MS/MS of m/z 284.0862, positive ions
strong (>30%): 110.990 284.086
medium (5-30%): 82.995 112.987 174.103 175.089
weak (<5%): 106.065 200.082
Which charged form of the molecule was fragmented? [M+H]+. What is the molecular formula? C15H13N3OS. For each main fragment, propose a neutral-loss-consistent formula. 174.103 C10H12N3+; 110.990 C5H3OS+; 82.995 C4H3S+. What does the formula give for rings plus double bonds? 11. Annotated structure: Cc1cc(NC(=O)c2cccs2)n(-c2ccccc2)n1. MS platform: Bruker timsTOF Pro 2. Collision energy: 20/40/60 eV combined. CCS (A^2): 164.2.
